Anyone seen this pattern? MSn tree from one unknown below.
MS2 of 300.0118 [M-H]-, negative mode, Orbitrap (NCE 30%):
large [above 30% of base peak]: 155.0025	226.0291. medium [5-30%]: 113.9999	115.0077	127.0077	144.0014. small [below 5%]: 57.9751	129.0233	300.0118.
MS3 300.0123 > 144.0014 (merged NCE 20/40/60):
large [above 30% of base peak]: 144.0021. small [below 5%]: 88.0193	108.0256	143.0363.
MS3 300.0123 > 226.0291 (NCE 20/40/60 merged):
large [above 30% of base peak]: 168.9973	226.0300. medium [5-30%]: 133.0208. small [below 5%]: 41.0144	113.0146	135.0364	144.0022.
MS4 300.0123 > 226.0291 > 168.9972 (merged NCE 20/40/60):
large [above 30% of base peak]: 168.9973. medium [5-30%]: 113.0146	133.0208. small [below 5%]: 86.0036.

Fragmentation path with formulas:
C10H8ClFN5OS- -(C4H4N4OS)-> C6H4ClFN-
formula	C10H9ClFN5OS
smiles	Nc1nc(SCC(=O)Nc2ccc(F)c(Cl)c2)n[nH]1
